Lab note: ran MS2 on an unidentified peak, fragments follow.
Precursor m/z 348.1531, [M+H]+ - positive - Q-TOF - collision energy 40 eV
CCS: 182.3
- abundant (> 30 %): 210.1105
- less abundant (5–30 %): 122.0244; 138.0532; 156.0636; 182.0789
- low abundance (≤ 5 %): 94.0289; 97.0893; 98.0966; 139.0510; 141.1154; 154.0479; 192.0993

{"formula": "C15H20F3N3O3", "smiles": "CC(O)(CN1CCC(Oc2ccnc(C(N)=O)c2)CC1)C(F)(F)F"}
